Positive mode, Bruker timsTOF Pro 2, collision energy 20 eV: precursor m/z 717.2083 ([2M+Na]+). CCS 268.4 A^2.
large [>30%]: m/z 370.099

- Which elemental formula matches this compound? C20H17N3OS
- Elemental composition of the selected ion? C40H34N6NaO2S2+
- Major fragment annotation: 370.099 C20H17N3NaOS+
